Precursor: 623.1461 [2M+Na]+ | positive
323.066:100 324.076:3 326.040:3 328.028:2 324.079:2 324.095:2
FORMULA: C12H16N2O5S
INSTRUMENT: Bruker timsTOF Pro 2
COLLISION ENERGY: 20 eV
CCS: 237.7
